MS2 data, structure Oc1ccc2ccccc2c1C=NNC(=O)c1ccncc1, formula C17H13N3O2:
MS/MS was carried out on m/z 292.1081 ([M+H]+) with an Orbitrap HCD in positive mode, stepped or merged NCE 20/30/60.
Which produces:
mass: 78.034, 79.041, 80.049, 92.049, 95.060, 105.045, 106.029, 121.040, 123.055, 148.051, 170.060, 292.108
Relative intensity: 100, 411, 414, 120, 87, 320, 147, 457, 472, 941, 407, 999
